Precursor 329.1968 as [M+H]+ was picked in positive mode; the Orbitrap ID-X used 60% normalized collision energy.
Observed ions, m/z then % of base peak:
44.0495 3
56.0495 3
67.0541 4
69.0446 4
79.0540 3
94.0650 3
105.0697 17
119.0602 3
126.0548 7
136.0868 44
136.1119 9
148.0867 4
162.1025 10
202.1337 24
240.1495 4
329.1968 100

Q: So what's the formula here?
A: C18H24N4O2
Q: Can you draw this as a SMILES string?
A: CN1CC2(CC3CCC(C2)N3c2ccnc(C3CC3)n2)OCC1=O
